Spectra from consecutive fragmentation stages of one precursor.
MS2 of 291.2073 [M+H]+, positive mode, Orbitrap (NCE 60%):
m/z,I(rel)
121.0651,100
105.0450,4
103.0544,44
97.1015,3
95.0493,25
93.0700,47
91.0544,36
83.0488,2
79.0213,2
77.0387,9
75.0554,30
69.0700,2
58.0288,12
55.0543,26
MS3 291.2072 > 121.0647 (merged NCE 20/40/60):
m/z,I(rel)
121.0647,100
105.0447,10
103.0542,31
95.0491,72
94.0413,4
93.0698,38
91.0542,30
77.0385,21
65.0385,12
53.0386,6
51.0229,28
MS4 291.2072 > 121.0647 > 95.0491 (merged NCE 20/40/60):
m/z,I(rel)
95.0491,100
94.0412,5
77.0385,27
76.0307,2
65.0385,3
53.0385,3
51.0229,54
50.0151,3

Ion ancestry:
C17H27N2O2+ -(C9H18N2O)-> C8H9O+ -(C2H2)-> C6H7O+
1. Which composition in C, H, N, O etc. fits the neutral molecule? C17H26N2O2
2. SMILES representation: CC(c1cccc(O)c1)N(C)C(=O)NC1CCCCCC1
